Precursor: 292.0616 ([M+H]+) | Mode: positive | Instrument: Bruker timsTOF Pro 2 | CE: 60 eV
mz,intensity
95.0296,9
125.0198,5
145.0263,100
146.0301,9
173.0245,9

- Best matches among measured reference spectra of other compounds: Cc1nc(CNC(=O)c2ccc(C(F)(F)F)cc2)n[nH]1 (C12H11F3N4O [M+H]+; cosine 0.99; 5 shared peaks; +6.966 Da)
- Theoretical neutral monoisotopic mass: 291.0541
- Candidate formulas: C12H12F3NO2S (+0.8 ppm), C15H6FN5O (-4.5 ppm), C7H15FNO8P (+8.2 ppm); 48 CHNOPSFCl formulas within 10 ppm
- Formula: C12H12F3NO2S
- Record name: 4-[4-(trifluoromethyl)benzoyl]-1lambda4-thiomorpholin-1-one
- Candidate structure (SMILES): O=C(c1ccc(C(F)(F)F)cc1)N1CCS(=O)CC1
